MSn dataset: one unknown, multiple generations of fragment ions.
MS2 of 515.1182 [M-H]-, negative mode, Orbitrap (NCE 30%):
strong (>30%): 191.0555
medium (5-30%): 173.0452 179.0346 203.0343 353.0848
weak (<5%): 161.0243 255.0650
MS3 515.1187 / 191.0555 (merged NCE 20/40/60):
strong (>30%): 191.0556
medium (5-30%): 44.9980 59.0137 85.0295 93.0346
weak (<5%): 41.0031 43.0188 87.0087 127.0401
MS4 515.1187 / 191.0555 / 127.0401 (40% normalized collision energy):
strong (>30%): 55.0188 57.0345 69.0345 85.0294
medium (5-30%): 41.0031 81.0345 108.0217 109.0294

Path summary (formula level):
C25H23O12-, minus C18H12O6 gives C7H11O6-, minus CH4O3 gives C6H7O3-
- Formula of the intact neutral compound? C25H24O12
- What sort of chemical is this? Alcohols and polyols
- What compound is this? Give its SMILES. O=C(C=Cc1ccc(O)c(O)c1)OC1CC(OC(=O)C=Cc2ccc(O)c(O)c2)(C(=O)O)CC(O)C1O
- Name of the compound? Cynarin
